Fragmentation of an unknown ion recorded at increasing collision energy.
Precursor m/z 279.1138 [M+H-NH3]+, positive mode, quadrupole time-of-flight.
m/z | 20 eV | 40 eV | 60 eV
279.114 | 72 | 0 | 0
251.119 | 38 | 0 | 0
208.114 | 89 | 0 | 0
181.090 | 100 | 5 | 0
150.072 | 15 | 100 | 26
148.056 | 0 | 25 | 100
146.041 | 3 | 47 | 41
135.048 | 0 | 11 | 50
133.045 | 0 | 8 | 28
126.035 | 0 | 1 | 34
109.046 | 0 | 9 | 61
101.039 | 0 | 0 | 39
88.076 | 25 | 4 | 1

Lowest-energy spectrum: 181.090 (C10H12FNO+) on top. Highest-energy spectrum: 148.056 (C9H7FN+) on top.
FRAGMENTS	251.119 C13H16FN2O2+, 208.114 C12H15FNO+, 181.090 C10H12FNO+, 150.072 C9H9FN+, 148.056 C9H7FN+, 146.041 C9H5FN+, 135.048 C8H6FN+, 133.045 C9H6F+
FORMULA	C14H18FN3O3
SMILES	CC(C(=O)NC(N)=O)N1CCOC(c2ccc(F)cc2)C1
